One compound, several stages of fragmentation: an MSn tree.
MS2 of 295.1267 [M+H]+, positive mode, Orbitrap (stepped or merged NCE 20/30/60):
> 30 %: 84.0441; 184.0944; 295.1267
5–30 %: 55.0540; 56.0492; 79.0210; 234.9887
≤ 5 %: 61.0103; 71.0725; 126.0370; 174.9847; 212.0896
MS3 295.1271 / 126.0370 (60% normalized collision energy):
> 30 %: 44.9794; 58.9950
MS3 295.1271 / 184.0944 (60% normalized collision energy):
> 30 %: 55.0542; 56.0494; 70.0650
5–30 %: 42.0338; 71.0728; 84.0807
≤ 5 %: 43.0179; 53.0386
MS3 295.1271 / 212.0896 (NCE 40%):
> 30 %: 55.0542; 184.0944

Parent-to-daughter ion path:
C12H18F3N2O3+, minus C5H5NO2 gives C7H13F3NO+
C12H18F3N2O3+, minus C4H5NO gives C8H13F3NO2+
Question: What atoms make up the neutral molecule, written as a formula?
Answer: C12H17F3N2O3
Question: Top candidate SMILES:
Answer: CC1(C)CN(C(=O)C2CCC(=O)N2)CC(C(F)(F)F)O1
